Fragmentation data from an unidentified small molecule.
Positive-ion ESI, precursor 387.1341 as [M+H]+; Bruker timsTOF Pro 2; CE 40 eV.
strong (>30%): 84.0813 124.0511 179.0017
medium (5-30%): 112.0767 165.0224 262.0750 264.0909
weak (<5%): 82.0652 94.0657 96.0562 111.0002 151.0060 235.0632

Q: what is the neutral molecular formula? C18H19ClN6O2. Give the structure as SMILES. Cn1ccc(NC(=O)N2CCCC(c3nc(-c4ccc(Cl)cc4)no3)C2)n1.
